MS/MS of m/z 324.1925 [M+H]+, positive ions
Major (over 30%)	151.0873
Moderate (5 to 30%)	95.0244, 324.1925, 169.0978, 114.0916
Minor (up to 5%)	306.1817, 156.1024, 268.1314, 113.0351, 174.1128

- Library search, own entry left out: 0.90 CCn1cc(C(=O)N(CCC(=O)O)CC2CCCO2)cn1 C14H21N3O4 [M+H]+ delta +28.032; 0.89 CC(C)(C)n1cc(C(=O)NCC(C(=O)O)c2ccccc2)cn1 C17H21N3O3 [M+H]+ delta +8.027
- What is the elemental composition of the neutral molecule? C16H25N3O4
- Interpreted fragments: 306.1817 C16H24N3O3+, 156.1024 C8H14NO2+, 151.0873 C8H11N2O+, 114.0916 C6H12NO+, 95.0244 C4H3N2O+
- Connectivity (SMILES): CC(C)(C)n1cc(C(=O)N(CCC(=O)O)C2CCOCC2)cn1
- Instrument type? Bruker timsTOF Pro 2
- CE: 20 eV
- Collision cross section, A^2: 181.3
